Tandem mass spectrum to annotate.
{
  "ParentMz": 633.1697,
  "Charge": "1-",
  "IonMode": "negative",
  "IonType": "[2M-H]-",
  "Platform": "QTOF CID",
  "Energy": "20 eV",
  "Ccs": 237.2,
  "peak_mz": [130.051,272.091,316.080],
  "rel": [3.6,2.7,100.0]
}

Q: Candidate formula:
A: C14H14F3NO4
Q: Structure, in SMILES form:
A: O=C(O)C1COCCN1C(=O)Cc1ccc(C(F)(F)F)cc1
